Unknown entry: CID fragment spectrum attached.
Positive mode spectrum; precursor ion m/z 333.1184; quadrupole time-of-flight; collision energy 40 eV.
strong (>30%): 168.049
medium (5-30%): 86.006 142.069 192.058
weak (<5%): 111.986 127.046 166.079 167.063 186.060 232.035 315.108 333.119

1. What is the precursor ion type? [M+H]+
2. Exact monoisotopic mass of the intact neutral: 332.1107
3. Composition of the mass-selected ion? C16H18FN4OS+
4. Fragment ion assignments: 315.108 C16H16FN4S+; 192.058 C9H7FN3O+; 168.049 C8H10NOS+; 111.986 C4H2NOS+
5. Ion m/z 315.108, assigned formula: C16H16FN4S+
6. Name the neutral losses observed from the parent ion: H2O (water) to 315.108
7. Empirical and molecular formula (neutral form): C16H17FN4OS
8. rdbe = 10
9. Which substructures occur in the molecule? amide; benzene ring; imidazole; thiazole; aryl fluoride
10. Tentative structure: Cn1c(NC(=O)c2csc(C(C)(C)C)n2)nc2cc(F)ccc21
11. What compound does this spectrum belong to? 2-tert-butyl-N-(5-fluoro-1-methyl-1H-1,3-benzodiazol-2-yl)-1,3-thiazole-4-carboxamide
